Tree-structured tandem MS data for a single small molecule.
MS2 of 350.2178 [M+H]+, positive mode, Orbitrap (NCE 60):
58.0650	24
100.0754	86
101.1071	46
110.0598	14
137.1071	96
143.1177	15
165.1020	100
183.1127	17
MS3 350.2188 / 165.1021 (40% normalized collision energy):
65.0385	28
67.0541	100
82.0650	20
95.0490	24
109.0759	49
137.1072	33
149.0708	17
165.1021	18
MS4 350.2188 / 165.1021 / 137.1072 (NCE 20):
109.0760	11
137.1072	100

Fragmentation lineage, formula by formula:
C17H28N5O3+, minus C8H15N3O2 gives C9H13N2O+, minus CO gives C8H13N2+
{"formula": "C17H27N5O3", "smiles": "CCc1n[nH]c(=O)c(CNC(=O)N2CCCN(C(C)=O)CC2)c1CC"}
